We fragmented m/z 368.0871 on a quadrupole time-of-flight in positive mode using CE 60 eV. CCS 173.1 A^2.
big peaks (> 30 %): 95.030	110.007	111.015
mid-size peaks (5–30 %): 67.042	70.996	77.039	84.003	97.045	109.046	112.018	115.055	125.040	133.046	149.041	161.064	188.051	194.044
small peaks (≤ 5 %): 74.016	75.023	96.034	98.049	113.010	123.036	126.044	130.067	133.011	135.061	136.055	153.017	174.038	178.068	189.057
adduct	[M+H]+
candidate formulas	C19H14FN3O2S (+2.0 ppm), C19H17N3OS2 (-4.0 ppm), C13H25Cl2F2NS2 (+6.7 ppm); 140 CHNOPSFCl formulas within 10 ppm
formula	C19H14FN3O2S
diagnostic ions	109.046 = fluorobenzyl; 77.039 = phenyl
smiles	O=c1c2ccccc2ncn1Cc1csc(COc2ccc(F)cc2)n1
